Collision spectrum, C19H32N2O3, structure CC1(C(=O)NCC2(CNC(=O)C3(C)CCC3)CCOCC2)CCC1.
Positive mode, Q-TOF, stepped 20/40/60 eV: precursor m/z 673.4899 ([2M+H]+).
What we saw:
| m/z | rel. int. |
|---|---|
| 128.1065 | 26 |
| 188.0584 | 3 |
| 223.1830 | 20 |
| 337.2499 | 100 |
